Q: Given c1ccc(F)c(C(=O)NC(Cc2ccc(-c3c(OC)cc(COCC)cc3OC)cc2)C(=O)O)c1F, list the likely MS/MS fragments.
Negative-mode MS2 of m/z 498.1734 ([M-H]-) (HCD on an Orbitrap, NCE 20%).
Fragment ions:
{[498.1721, 1000](C27H26F2NO6-)  [384.1439, 567](C21H22NO6-)  [190.9987, 254]  [149.0281, 180](C8H4FNO-)  [341.1372, 176]  [278.0425, 170]  [113.0205, 125](C6H3F2-)  [434.1763, 78](C26H25FNO4-)  [285.1470, 72]}
